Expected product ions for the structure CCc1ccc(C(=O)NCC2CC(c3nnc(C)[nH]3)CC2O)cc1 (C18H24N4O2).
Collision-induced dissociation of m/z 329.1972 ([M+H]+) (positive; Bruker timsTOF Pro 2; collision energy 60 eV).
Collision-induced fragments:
77.039 → 46 = C6H5+
79.055 → 65 = C6H7+
94.066 → 4 = C6H8N+
103.055 → 50 = C8H7+
105.070 → 97 = C8H9+
133.065 → 100 = C9H9O+
147.080 → 15 = C10H11O+
162.103 → 9 = C9H12N3+
CCS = 185.0
